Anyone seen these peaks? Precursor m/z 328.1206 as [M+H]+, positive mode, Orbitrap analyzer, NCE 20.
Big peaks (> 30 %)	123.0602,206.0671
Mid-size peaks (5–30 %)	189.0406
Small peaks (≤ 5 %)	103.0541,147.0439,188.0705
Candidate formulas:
C16H14FN5O2 (+0.5 ppm), C13H15F2N5O3 (-3.0 ppm), C15H18FNO6 (+4.6 ppm); 21 CHNOPSFCl formulas within 5 ppm
Empirical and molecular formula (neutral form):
C16H14FN5O2
Formula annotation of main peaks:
206.0671 C8H8N5O2+, 189.0406 C8H5N4O2+, 123.0602 C8H8F+
Double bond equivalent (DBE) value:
12
Give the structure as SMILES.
CC(NC(=O)Cc1nnc(-c2cnccn2)o1)c1ccc(F)cc1
Name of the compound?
N-[1-(4-FLUOROPHENYL)ETHYL]-2-[5-(PYRAZIN-2-YL)-1,3,4-OXADIAZOL-2-YL]ACETAMIDE
